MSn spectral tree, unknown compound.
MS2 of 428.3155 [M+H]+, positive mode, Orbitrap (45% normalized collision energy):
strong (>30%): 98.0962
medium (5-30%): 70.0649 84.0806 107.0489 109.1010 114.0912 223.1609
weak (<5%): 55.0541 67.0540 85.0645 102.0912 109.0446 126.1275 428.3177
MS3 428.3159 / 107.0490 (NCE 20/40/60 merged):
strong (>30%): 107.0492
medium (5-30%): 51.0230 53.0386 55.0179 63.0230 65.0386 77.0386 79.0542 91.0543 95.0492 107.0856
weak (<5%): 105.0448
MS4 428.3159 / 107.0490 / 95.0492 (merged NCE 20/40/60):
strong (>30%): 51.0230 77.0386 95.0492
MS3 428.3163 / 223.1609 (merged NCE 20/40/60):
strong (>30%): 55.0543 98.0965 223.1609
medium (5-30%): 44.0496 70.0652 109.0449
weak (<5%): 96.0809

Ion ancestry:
C27H42NO3+, minus C20H35NO2 gives C7H7O+, minus C gives C6H7O+
Suggest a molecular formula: C27H41NO3. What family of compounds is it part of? Lipids and lipid-like molecules > Steroids and steroid derivatives > Steroidal alkaloids. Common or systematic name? Peimisine. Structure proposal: CC1=C2CC3C(CC(=O)C4CC(O)CCC43C)C2CCC12OC1CC(C)CNC1C2C. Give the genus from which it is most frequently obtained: Fritillaria.
